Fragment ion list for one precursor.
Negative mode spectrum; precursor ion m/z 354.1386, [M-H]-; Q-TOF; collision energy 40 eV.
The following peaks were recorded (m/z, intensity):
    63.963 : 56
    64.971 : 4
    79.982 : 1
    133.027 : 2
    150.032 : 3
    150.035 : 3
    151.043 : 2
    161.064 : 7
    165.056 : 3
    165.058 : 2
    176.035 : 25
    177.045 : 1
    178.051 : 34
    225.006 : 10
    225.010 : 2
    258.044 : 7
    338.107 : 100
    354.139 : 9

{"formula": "C17H25NO5S", "smiles": "COC(=O)c1cc(CNS(=O)(=O)CC2CCCCC2)ccc1OC"}
